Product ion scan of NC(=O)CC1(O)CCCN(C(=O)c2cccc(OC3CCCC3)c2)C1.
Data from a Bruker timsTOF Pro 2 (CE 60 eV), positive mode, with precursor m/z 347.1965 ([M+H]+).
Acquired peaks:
Ion m/z;RelativeIntensity (%);Ion
65.039;10;C5H5+
93.034;100;C6H5O+
96.081;11;C6H10N+
121.029;87;C7H5O2+
